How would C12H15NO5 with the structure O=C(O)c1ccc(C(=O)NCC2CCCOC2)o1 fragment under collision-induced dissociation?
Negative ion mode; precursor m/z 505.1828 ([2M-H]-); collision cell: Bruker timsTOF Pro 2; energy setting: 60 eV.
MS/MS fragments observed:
109.0162 148
110.0240 410 C5H4NO2-
123.0320 63
138.0918 59 C8H12NO-
180.1030 25 C10H14NO2-
208.0984 999 C11H14NO3-
CCS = 224.0
